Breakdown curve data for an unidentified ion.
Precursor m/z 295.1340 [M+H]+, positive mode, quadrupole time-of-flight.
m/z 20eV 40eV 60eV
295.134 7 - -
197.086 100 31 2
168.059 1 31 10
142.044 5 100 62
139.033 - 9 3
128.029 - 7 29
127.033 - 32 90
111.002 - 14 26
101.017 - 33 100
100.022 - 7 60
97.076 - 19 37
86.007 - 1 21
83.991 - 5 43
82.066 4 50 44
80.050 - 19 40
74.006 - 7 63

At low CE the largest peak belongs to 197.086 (C8H13N4S+); by high CE, 101.017 (C3H5N2S+) is largest.
FORMULA: C12H18N6OS
SMILES: c1(CN2CCN(c3nc(C)ns3)CC2)nc(CC)no1
